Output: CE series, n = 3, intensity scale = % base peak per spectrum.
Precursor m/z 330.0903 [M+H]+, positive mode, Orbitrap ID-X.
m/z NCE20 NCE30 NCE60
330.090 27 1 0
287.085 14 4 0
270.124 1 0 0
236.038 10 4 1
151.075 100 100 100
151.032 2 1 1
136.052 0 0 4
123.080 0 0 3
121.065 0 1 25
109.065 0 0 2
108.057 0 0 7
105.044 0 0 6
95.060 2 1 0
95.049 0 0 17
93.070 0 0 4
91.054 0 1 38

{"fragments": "151.075 C9H11O2+, 121.065 C8H9O+, 95.049 C6H7O+, 91.054 C7H7+", "formula": "C16H15N3O3S", "smiles": "COc1cc(CSc2nc(=O)n3ccccc3n2)cc(OC)c1"}
